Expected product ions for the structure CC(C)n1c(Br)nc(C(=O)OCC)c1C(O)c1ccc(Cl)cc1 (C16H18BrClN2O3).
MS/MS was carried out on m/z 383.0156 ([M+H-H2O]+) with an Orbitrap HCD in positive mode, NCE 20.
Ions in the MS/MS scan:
TALL	340.9683 [C13H11BrClN2O2+]
MEDIUM	268.9474 [C10H7BrClN2+],312.9370 [C11H7BrClN2O2+],383.0143 [C16H17BrClN2O2+]
